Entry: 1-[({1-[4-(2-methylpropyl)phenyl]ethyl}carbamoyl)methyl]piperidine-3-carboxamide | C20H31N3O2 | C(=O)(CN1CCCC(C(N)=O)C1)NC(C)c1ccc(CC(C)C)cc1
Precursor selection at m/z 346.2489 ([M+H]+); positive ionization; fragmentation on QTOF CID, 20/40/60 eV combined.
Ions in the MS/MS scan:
mass/charge Relative assignment
161.1332 100 C12H17+
346.2493 49 C20H32N3O2+
186.1246 49 C8H16N3O2+
141.1028 43 C7H13N2O+
119.0859 39 C9H11+
124.0762 16 C7H10NO+
105.0700 14 C8H9+
91.0543 11 C7H7+
117.0701 8 C9H9+
98.0603 8 C5H8NO+
152.0712 8 C8H10NO2+
84.0808 8 C5H10N+
CCS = 196.2
